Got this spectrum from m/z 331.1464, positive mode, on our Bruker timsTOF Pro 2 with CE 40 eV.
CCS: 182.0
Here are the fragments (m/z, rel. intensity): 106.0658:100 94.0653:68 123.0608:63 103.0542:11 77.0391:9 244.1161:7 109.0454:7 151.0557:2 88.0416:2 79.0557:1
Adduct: [M+H]+
Formula: C18H19FN2O3
Groups: amide, methoxy, carbamate, benzene ring, aryl fluoride
Smiles: COC(=O)NCc1ccc(NC(=O)CCc2cccc(F)c2)cc1
